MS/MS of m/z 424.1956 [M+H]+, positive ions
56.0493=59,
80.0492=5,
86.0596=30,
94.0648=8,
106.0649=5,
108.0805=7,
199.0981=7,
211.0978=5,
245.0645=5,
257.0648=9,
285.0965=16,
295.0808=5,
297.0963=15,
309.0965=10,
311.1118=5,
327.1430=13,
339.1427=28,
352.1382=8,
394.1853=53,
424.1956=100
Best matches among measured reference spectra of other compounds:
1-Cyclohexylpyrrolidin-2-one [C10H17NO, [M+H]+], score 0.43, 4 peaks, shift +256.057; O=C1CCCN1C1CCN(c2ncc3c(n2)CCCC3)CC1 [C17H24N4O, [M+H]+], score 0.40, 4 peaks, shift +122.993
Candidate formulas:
C20H24F3N5O2 (+0.3 ppm), C16H30ClN5O6 (-0.3 ppm), C15H25ClF3N9 (+2.3 ppm), C13H30FN3O11 (+4.5 ppm); 57 CHNOPSFCl formulas within 5 ppm
Elemental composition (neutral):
C20H24F3N5O2
Calculated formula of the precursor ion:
C20H25F3N5O2+
Key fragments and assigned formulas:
394.1853 C19H23F3N5O+; 86.0596 C4H8NO+; 56.0493 C3H6N+
Q: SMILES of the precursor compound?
CC(C)n1nc(-c2cnc(N)c(OC(F)(F)F)c2)cc1C1C2CN(C3COC3)CC21
Library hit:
DLK-IN-1
MS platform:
Orbitrap ID-X
CE:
NCE 20/45/60 merged
